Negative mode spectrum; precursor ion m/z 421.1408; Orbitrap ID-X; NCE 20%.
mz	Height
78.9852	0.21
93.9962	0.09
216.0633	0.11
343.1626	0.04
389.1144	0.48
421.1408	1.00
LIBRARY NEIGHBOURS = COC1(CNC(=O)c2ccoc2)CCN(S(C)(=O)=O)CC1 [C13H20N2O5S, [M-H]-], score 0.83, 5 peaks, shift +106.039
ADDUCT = [M-H]-
NEUTRAL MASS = 422.1487
FORMULA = C18H25F3N2O4S
PRECURSOR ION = C18H24F3N2O4S-
NEUTRAL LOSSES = CH4O (methanol) to 389.1144
SMILES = N1(S(C)(=O)=O)CCC(CNC(=O)CCc2ccc(C(F)(F)F)cc2)(OC)CC1
